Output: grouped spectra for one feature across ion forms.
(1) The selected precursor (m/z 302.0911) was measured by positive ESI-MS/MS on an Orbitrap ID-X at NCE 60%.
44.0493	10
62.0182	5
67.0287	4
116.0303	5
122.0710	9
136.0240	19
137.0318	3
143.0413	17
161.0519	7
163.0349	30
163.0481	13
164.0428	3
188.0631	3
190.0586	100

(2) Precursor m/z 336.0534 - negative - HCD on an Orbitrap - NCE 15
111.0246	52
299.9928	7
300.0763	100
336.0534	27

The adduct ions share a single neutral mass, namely 301.0838 from 302.0911 as [M+H]+, 301.0840 from 336.0534 as [M+Cl]-.
Write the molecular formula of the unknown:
C13H11F4N3O
MS2 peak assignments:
from the [M+Cl]- precursor, 300.0763 C13H10F4N3O-, 111.0246 C6H4FO-
Canonical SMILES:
Fc1ccc(OCCNc2cc(C(F)(F)F)ncn2)cc1
